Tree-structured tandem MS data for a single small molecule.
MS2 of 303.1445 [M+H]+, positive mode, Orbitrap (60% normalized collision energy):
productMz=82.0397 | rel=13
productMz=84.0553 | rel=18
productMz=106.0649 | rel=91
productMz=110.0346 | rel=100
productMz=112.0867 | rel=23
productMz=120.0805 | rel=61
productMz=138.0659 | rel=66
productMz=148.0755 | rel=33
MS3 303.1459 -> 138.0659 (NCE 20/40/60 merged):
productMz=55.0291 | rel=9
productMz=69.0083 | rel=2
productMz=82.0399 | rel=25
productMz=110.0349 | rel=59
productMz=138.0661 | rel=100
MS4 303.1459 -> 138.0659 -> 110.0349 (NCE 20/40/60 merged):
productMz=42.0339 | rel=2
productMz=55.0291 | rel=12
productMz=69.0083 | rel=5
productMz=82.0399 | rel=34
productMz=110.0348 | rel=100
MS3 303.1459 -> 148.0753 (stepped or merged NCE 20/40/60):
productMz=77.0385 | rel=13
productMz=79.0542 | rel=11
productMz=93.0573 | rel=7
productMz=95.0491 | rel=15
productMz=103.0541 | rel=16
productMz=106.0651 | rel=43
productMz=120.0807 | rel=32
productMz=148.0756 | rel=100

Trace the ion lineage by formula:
C15H19N4O3+ -(C9H11NO2)-> C6H8N3O+ -(C2H4)-> C4H4N3O+
C15H19N4O3+ -(C6H9N3O2)-> C9H10NO+
Which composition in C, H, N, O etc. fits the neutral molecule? C15H18N4O3. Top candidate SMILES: CCn1ccc(NC(=O)Nc2cccc(CCC(=O)O)c2)n1.
